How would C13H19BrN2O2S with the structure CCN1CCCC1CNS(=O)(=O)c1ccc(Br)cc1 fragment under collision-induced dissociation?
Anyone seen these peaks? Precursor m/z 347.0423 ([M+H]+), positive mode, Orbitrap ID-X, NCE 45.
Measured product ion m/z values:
intense [> 30 %]: 112.1115 [C7H14N+]
moderate [5–30 %]: 58.0648 [C3H8N+] 84.0803 [C5H10N+] 98.0959 [C6H12N+] 347.0420 [C13H20BrN2O2S+]
faint [≤ 5 %]: 56.0491 [C3H6N+] 110.0959 [C7H12N+]
